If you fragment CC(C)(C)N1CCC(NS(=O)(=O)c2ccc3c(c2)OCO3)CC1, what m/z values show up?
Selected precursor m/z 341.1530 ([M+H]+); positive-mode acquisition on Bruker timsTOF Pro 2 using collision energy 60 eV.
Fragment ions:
mz,intensity,formula
84.0816,100,C5H10N+
155.0859,28,
121.0291,24,C7H5O2+
153.0710,15,
82.0656,8,C5H8N+
115.0543,7,
137.0237,5,
129.0702,4,
127.0547,3,
168.9960,3,C7H5O3S+
CCS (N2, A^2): 176.9
